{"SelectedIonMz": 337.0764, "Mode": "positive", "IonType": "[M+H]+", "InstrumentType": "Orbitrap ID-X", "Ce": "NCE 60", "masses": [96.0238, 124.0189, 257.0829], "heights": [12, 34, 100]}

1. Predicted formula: C14H13FN4O3S
2. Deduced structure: CN1c2ccc(NC(=O)c3cncc(F)c3)cc2N(C)S1(=O)=O
